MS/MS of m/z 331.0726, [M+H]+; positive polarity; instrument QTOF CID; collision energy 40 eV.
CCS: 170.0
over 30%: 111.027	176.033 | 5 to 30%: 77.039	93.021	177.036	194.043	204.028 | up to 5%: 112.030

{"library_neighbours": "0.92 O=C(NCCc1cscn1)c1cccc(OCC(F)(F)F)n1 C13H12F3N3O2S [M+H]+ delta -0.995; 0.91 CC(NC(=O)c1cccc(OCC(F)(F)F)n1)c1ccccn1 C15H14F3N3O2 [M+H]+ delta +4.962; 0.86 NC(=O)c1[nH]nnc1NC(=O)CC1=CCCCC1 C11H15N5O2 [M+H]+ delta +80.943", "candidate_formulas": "C14H13F3N2O2S (+1.0 ppm), C17H15O5P (-1.2 ppm), C9H12Cl2N10 (+9.0 ppm), C11H17F3N2O2S2 (-9.2 ppm); 99 CHNOPSFCl formulas within 10 ppm", "formula": "C14H13F3N2O2S", "precursor_ion": "C14H14F3N2O2S+", "fragments": "176.033 C7H5F3NO+, 111.027 C6H7S+, 93.021 C5H3NO+", "smiles": "O=C(NCCc1cccs1)c1cccc(OCC(F)(F)F)n1"}
